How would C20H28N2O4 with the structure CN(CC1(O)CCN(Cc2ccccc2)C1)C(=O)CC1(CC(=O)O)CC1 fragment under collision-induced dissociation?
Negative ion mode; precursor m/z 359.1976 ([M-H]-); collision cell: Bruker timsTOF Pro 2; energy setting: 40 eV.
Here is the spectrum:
strong (>30%): 95.0503 139.0402
medium (5-30%): 118.0666 126.0922 140.1076
weak (<5%): 91.0555 93.0350 124.0769 156.0823 172.0767 174.0925 359.1994
Ion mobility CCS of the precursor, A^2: 190.5
